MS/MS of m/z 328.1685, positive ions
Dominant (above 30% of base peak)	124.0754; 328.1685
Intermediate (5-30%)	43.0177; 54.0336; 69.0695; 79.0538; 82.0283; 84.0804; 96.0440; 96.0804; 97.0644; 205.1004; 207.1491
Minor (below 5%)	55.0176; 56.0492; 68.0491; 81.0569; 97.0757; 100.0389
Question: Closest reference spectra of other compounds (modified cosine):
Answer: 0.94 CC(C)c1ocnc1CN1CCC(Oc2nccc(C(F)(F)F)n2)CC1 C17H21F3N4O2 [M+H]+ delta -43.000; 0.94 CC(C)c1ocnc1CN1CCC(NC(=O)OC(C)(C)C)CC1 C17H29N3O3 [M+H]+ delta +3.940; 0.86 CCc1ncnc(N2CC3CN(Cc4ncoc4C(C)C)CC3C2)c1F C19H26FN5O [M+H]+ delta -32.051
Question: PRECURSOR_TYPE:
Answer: [M+H]+
Question: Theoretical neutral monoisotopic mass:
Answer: 327.1617
Question: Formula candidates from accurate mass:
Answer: C13H27F2N3S2 (-0.7 ppm), C15H25N3O3S (-1.3 ppm), C16H18FN7 (+1.4 ppm), C15H23ClFN5 (-4.2 ppm), C12H26FN3O4S (-4.8 ppm); 17 CHNOPSFCl formulas within 5 ppm
Question: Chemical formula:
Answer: C15H25N3O3S
Question: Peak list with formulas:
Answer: 124.0754 C7H10NO+, 84.0804 C5H10N+, 82.0283 C4H4NO+
Question: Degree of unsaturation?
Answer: 5
Question: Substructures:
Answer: tertiary amine, sulfonamide, piperidine
Question: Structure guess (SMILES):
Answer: C1CC(NS(=O)(=O)C2CC2)CN(Cc2ncoc2C(C)C)C1
Question: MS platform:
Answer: Orbitrap ID-X
Question: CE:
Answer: merged NCE 20/45/60
